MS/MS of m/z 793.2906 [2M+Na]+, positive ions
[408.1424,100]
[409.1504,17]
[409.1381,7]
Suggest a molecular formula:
C21H23NO6
Assigned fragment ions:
408.1424 C21H23NNaO6+
Instrument:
Bruker timsTOF Pro 2
Which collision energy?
stepped 20/40/60 eV
Collision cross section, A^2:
260.2
